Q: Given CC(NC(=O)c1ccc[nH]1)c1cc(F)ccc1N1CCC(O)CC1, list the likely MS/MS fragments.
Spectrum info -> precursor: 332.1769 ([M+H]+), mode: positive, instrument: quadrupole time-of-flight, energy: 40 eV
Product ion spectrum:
94.030 214, 136.056 75, 148.056 64, 149.064 48, 150.072 162, 162.072 95, 163.079 97, 176.087 40, 178.103 523, 189.095 35, 196.114 22, 202.103 44, 204.119 999, 222.129 262
